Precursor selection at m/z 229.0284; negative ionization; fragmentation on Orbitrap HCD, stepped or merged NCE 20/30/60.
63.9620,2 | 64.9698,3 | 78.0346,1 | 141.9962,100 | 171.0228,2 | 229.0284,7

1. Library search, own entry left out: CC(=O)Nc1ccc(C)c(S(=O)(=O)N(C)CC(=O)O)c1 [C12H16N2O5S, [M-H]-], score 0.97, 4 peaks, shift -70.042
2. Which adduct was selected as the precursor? [M-H]-
3. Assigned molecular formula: C8H10N2O4S
4. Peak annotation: 141.9962 C5H4NO2S-
5. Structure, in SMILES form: CN(CC(=O)O)S(=O)(=O)c1cccnc1
